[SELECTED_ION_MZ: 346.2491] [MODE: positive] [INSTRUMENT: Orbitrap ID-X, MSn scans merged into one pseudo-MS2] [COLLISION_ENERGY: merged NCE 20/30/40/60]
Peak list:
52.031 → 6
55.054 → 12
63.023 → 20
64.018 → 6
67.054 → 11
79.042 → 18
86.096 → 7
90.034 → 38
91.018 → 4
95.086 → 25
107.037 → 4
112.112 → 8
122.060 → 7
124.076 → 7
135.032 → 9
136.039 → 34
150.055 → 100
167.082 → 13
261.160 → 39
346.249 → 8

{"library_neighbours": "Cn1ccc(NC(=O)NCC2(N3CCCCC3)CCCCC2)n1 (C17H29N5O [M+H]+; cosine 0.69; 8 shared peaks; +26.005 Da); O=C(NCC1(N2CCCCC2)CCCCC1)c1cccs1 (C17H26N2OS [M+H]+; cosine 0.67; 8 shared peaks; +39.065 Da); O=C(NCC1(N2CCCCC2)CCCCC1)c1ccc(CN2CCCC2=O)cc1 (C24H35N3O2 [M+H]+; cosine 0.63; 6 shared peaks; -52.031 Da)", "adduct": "[M+H]+", "formula": "C20H31N3O2", "fragments": "261.160 C15H21N2O2+; 167.082 C8H11N2O2+; 150.055 C8H8NO2+; 136.039 C7H6NO2+; 95.086 C7H11+; 90.034 C6H4N+; 79.042 C5H5N+; 63.023 C5H3+", "groups": "amide; methoxy; tertiary amine; pyridine; piperidine", "smiles": "COc1ccc(CC(=O)NCC2(N3CCCCC3)CCCCC2)nc1"}
